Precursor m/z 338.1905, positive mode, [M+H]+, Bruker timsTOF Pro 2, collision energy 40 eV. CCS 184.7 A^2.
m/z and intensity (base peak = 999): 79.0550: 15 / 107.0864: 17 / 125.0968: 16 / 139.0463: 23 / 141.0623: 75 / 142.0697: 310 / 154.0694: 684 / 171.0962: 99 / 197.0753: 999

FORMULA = C17H27N3O2S
SMILES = CCc1nc(CCNC(=O)NC2CCCC3OCCC23)sc1C
